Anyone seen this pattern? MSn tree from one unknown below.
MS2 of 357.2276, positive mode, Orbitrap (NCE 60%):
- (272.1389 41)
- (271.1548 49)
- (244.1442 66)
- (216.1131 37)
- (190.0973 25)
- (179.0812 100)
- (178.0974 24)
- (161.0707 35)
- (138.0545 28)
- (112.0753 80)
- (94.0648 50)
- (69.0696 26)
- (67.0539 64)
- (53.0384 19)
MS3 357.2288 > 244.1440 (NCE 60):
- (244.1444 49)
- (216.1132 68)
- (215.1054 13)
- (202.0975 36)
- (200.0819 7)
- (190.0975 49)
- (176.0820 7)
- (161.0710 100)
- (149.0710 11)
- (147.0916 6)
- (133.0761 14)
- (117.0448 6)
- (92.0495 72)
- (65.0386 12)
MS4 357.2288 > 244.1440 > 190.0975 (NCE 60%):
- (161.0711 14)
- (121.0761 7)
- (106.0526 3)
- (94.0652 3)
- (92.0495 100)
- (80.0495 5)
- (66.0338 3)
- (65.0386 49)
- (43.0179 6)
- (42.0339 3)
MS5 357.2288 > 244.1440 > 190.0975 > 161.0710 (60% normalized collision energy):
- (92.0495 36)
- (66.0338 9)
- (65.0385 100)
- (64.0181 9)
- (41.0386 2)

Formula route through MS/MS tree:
C20H29N4O2+ -(C6H11NO)-> C14H18N3O+ -(C4H6)-> C10H12N3O+ -(CH3N)-> C9H9N2O+
Question: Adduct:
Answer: [M+H]+
Question: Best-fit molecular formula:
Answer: C20H28N4O2
Question: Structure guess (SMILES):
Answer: Cc1nc(N2CCCC(C(=O)NC3CCCC3)C2)c2c(C)c(C)oc2n1
Question: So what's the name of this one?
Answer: N-CYCLOPENTYL-1-{2,5,6-TRIMETHYLFURO[2,3-D]PYRIMIDIN-4-YL}PIPERIDINE-3-CARBOXAMIDE
